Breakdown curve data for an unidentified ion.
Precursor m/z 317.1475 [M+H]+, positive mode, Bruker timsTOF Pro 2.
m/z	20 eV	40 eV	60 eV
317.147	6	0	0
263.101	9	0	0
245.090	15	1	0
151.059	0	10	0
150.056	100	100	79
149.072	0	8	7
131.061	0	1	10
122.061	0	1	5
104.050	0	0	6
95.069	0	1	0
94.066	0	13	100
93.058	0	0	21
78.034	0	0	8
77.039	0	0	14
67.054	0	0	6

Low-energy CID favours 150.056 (C8H8NO2+), whereas high-energy CID favours 94.066 (C6H8N+).
formula: C15H19F3N2O2
smiles: Cc1cc(C)c(C(=O)N(CCC(F)(F)F)CC2CC2)c(=O)[nH]1
name: N-(cyclopropylmethyl)-4,6-dimethyl-2-oxo-N-(3,3,3-trifluoropropyl)-1,2-dihydropyridine-3-carboxamide
